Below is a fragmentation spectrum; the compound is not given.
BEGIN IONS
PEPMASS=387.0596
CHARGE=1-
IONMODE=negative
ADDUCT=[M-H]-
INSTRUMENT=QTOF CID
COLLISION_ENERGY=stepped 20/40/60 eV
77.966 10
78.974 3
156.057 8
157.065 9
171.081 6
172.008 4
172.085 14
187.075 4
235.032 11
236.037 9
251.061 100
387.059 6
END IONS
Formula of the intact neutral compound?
C17H16N4O3S2
Give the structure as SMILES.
Cn1ccc(NC(=O)c2ccccc2Sc2ccc(S(N)(=O)=O)cc2)n1
